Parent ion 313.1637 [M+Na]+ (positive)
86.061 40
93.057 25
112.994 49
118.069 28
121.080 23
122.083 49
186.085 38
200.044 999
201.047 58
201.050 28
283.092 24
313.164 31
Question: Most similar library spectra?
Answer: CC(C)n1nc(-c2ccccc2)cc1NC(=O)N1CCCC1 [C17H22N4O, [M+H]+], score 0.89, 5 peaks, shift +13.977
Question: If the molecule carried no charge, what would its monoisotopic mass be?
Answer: 290.1743
Question: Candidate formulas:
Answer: C15H22N4O2 (+0.7 ppm), C12H23FN4O3 (-3.2 ppm), C14H27ClN2O2 (-5.6 ppm), C15H27FO2S (+10.0 ppm); 13 CHNOPSFCl formulas within 10 ppm
Question: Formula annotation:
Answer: C15H22N4O2
Question: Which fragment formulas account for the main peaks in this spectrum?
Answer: 200.044 C8H7N3NaO2+, 122.083 C7H10N2+, 86.061 C4H8NO+
Question: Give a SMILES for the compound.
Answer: CNC(=O)c1cccc(NC(=O)N2CCCCCCC2)n1
Question: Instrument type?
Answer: Bruker timsTOF Pro 2
Question: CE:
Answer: 40 eV
Question: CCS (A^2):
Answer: 176.3
